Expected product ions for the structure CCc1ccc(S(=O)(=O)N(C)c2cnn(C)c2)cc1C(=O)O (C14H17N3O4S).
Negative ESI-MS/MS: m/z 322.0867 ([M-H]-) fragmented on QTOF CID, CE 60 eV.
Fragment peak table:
<Mz>63.963 64.971 76.032 95.048 103.055 105.070 105.073 106.044 110.072 119.050 139.993 167.017 169.032</Mz>
<abundance>100 38 36 13 56 5 2 2 20 28 19 42 3</abundance>
CCS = 169.4
